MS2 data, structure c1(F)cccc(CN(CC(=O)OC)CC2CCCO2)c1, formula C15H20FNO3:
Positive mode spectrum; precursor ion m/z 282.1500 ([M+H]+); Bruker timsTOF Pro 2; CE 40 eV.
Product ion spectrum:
83.0298,6; 109.0455,100
CCS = 162.6
